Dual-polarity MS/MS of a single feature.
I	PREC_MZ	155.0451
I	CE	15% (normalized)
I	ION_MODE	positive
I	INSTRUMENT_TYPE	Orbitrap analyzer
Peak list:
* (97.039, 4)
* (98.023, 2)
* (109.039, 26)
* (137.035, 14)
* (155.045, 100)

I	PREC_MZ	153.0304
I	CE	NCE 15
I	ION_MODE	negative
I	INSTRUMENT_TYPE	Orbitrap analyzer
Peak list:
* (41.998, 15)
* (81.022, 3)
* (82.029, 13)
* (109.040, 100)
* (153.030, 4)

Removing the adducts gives 154.0378 from 155.0451 as [M+H]+, 154.0377 from 153.0304 as [M-H]-.
Q: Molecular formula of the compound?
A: C6H6N2O3
Q: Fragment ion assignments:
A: from the [M+H]+ precursor, 137.035 C6H5N2O2+; 109.039 C5H5N2O+; 97.039 C4H5N2O+
Q: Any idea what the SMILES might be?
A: O=C(O)Cn1cccnc1=O
